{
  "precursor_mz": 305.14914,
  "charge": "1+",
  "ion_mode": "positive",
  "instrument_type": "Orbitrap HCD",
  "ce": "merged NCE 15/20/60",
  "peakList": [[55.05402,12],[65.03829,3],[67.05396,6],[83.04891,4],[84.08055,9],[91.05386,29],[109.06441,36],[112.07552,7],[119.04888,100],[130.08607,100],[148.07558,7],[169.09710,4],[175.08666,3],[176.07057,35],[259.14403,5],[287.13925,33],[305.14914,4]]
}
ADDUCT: [M+H]+
FORMULA: C16H20N2O4
SMILES: Cc1cccc(C(=O)NCC(=O)NCC2(C(=O)O)CCC2)c1
